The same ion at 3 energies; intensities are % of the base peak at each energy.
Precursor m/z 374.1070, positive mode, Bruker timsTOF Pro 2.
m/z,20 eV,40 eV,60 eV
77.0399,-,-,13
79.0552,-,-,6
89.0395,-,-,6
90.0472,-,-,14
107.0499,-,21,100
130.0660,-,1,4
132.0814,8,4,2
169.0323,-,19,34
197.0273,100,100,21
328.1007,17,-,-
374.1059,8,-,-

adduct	[M+H]+
fragments	328.1007 C18H18NO3S+, 197.0273 C9H9O3S+, 169.0323 C8H9O2S+, 90.0472 C7H6+, 77.0399 C6H5+
formula	C19H19NO5S
smiles	Cc1ccc(S(C)(=O)=O)cc1C(=O)N1Cc2ccccc2CC1C(=O)O
